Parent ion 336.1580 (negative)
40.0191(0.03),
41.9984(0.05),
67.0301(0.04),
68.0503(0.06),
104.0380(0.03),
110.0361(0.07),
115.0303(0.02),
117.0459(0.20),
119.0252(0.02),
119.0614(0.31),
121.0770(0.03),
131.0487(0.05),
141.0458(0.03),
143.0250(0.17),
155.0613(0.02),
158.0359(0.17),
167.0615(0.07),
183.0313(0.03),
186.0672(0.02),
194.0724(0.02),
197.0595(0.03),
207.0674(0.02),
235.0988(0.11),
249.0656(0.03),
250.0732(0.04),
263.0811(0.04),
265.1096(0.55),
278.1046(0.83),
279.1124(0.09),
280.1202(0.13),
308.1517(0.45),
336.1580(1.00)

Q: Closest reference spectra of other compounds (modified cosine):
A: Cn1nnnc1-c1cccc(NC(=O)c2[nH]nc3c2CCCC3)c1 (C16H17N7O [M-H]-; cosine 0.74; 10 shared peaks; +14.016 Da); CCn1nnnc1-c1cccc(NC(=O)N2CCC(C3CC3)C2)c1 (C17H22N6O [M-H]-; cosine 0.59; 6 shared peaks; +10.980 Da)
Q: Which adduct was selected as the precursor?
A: [M-H]-
Q: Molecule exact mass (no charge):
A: 337.1651
Q: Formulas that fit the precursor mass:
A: C17H19N7O (+0.5 ppm), C15H28ClNO5 (-1.0 ppm), C11H24ClF4N5 (-1.1 ppm), C16H23F4NO2 (-3.6 ppm); 19 CHNOPSFCl formulas within 5 ppm
Q: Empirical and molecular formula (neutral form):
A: C17H19N7O
Q: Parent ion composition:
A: C17H18N7O-
Q: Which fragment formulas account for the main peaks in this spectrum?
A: 131.0487 C7H5N3-; 121.0770 C7H9N2-; 119.0614 C7H7N2-; 117.0459 C7H5N2-; 110.0361 C4H4N3O-; 104.0380 C6H4N2-; 67.0301 C3H3N2-; 41.9984 CNO-
Q: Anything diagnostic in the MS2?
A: 41.9984 = cyanate
Q: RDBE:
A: 12
Q: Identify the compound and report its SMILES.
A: c1ccc(-c2nnnn2CC)cc1NC(=O)c1cnc2n1CCCC2
Q: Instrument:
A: Orbitrap ID-X, MSn scans merged into one pseudo-MS2
Q: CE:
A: merged NCE 20/30/40/45/60
